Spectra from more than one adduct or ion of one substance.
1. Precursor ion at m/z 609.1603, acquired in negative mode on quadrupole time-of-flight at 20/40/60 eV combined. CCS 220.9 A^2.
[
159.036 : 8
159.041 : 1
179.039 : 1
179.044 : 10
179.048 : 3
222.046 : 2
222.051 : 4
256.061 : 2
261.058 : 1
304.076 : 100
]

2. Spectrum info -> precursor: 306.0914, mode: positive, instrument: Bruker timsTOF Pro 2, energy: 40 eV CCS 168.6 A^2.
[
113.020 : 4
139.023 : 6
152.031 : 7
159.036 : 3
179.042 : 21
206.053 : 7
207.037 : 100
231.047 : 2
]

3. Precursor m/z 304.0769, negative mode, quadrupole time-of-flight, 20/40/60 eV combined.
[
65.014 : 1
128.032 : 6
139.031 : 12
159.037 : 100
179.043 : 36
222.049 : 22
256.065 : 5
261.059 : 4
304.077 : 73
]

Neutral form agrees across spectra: 305.0838 from 609.1603 as [2M-H]-, 305.0841 from 306.0914 as [M+H]+, 305.0842 from 304.0769 as [M-H]-.
{"formula": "C12H9F2N7O", "fragments": "from the [2M-H]- precursor, 304.076 C12H8F2N7O-; 159.036 C9H4FN2-", "smiles": "O=C(NCc1nnn[nH]1)c1ccn(-c2c(F)cccc2F)n1", "name": "1-(2,6-difluorophenyl)-N-[(1H-1,2,3,4-tetrazol-5-yl)methyl]-1H-pyrazole-3-carboxamide"}
